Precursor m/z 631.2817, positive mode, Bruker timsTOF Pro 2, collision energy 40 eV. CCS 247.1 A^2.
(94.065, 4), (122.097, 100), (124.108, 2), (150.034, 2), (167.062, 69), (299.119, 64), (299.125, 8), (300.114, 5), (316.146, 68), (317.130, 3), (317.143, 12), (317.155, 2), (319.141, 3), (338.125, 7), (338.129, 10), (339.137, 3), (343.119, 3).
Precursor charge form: [2M+H]+. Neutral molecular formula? C17H18FN3O2. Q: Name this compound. 5-({[ethyl(phenyl)carbamoyl]methyl}amino)-2-fluorobenzamide. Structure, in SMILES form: CCN(C(=O)CNc1ccc(F)c(C(N)=O)c1)c1ccccc1.
